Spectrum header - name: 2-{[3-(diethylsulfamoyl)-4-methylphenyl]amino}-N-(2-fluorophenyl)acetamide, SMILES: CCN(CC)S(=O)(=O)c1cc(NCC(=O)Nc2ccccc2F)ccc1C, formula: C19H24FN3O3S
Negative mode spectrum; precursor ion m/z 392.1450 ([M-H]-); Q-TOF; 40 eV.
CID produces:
idx	mass/charge	Height
1	90.0347	6
2	110.0412	100
3	117.0453	3
4	118.0300	60
5	129.0582	10
6	132.0452	3
7	136.0441	10
8	145.0408	17
9	145.0529	9
10	182.0280	4
11	193.0190	4
12	209.0151	4
13	235.0870	3
14	236.0964	40
15	256.1025	29
16	265.1029	15
17	372.1375	6
Collision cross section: 192.0
